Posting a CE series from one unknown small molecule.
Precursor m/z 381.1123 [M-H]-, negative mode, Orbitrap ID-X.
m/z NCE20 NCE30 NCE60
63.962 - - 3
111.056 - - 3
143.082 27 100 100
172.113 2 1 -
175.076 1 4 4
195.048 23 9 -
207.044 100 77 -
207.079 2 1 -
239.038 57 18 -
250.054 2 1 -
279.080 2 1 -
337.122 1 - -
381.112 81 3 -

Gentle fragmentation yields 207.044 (C6H11N2O4S-) as the main ion, while stronger fragmentation makes 143.082 (C6H11N2O2-) the main ion.
1. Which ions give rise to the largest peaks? 239.038 C11H11O4S-, 207.044 C6H11N2O4S-, 195.048 C10H11O2S-, 143.082 C6H11N2O2-
2. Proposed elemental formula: C17H22N2O6S
3. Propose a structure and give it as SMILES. COCCN1CN(S(=O)(=O)c2cc(C(=O)O)cc3c2CCCC3)CC1=O
